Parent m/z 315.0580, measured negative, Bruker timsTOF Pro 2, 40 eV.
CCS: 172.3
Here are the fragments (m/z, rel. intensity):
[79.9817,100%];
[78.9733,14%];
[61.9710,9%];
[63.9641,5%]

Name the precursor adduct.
[M-H]-
How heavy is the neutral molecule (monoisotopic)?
316.0648
Which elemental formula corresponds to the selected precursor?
C13H16ClN2O3S-
Anyone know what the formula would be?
C13H17ClN2O3S
Structure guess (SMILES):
Cc1ccc(C(=O)N2CCCC(S(N)(=O)=O)C2)c(Cl)c1
